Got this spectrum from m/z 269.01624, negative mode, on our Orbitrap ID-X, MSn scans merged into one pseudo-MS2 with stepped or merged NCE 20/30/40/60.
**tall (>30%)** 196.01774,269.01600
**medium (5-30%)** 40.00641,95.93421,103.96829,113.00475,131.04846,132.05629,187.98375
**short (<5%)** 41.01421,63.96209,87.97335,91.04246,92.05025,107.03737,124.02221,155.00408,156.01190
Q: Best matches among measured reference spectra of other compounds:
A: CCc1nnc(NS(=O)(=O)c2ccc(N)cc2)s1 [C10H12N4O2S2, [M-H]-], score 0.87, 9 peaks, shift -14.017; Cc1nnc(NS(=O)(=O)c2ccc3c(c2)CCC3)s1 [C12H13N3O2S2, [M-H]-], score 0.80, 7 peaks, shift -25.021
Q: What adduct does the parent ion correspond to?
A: [M-H]-
Q: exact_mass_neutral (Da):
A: 270.0245
Q: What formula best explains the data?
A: C9H10N4O2S2
Q: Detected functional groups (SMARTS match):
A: aniline nitrogen; sulfonamide; benzene ring
Q: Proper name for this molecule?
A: sulfamethizole
Q: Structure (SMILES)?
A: Cc1nnc(NS(=O)(=O)c2ccc(N)cc2)s1
